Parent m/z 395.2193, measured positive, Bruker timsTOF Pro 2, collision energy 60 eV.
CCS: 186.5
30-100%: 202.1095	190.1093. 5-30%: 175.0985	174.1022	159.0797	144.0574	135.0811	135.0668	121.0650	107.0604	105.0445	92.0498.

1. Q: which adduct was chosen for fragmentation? [M+H]+
2. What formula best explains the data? C21H26N6O2
3. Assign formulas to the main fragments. 202.1095 C10H12N5+; 190.1093 C9H12N5+; 175.0985 C9H11N4+; 144.0574 C8H6N3+; 121.0650 C8H9O+
4. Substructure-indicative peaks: 121.0650 = methoxybenzyl
5. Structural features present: amide, methoxy, benzene ring, pyrazole
6. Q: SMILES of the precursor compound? CCc1nnc(C2CN(C(=O)CCCc3ccc(OC)cc3)Cc3c[nH]nc32)[nH]1
